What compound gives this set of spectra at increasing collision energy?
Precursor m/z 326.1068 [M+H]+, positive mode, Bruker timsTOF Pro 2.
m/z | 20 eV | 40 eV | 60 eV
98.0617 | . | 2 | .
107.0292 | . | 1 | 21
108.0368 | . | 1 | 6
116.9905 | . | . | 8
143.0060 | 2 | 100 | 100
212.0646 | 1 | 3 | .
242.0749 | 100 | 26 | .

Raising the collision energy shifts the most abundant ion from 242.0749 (C12H14ClFNO+) to 143.0060 (C7H5ClF+).
{"fragments": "242.0749 C12H14ClFNO+; 143.0060 C7H5ClF+; 107.0292 C7H4F+", "formula": "C15H17ClFN3O2", "smiles": "Cc1noc(C2C(C)OCCN2Cc2cccc(Cl)c2F)n1"}
